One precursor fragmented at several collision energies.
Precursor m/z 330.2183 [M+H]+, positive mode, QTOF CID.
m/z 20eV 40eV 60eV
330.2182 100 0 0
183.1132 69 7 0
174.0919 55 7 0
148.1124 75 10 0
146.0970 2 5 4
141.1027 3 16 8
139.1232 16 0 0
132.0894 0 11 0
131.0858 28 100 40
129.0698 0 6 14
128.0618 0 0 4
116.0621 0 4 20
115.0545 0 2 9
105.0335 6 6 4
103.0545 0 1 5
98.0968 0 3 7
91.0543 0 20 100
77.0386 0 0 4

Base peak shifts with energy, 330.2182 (C19H28N3O2+) first, then 91.0543 (C7H7+) at the top of the ramp.
Fragments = 183.1132 C9H15N2O2+; 174.0919 C11H12NO+; 148.1124 C10H14N+; 141.1027 C7H13N2O+; 139.1232 C8H15N2+; 131.0858 C10H11+; 129.0698 C10H9+; 116.0621 C9H8+
Formula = C19H27N3O2
Smiles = CC(=O)N1CCC(CNC(=O)N2CCC(c3ccccc3)C2)CC1
